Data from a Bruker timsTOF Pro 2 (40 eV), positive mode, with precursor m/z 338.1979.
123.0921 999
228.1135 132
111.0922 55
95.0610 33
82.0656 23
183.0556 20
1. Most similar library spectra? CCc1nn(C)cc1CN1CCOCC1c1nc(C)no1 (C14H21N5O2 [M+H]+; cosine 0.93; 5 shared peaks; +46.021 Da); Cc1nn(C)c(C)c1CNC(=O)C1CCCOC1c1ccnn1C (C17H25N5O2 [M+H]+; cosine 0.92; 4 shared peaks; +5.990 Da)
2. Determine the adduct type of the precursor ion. [M+H]+
3. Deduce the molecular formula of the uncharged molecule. C19H23N5O
4. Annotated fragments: 228.1135 C13H14N3O+; 123.0921 C7H11N2+; 111.0922 C6H11N2+; 95.0610 C5H7N2+
5. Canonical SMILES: CCNC(=O)c1cc(NCc2cn(C)nc2CC)nc2ccccc12
